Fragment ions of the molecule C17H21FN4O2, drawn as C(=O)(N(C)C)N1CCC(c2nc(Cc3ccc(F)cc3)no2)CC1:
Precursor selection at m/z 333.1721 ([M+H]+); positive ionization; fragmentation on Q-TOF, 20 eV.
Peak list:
(72.0439, 0.066) <C3H6NO+>, (109.0450, 0.093) <C7H6F+>, (112.0758, 0.052) <C6H10NO+>, (177.0459, 0.032) <C9H6FN2O+>, (288.1146, 1.000) <C15H15FN3O2+>, (333.1729, 0.245) <C17H22FN4O2+>
